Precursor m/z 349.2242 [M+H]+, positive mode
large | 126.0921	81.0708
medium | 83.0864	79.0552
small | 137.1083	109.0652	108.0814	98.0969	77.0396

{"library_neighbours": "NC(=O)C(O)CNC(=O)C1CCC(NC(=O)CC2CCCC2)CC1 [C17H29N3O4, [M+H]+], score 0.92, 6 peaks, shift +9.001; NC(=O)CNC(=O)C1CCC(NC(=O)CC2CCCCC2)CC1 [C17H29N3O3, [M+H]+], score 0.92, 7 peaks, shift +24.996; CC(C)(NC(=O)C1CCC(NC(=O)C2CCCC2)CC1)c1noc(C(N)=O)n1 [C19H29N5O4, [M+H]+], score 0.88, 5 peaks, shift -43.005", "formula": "C18H28N4O3", "precursor_ion": "C18H29N4O3+", "groups": "amide", "smiles": "Cc1nc(CNC(=O)C2CCC(NC(=O)CC3CCCC3)CC2)no1", "instrument": "Bruker timsTOF Pro 2", "collision_energy": "60 eV", "ccs": "191.8"}
